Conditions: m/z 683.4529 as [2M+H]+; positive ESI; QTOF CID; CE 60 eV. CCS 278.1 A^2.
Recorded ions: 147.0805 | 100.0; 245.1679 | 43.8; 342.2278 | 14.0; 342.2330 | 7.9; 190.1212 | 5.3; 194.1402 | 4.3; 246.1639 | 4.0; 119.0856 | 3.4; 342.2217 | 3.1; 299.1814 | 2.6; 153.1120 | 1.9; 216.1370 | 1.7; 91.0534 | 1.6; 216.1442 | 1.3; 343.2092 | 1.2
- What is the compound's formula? C19H27N5O
- Give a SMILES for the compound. c1cc(C(=O)N2CCN(Cc3n[nH]c(CC)n3)CC2)ccc1C(C)C
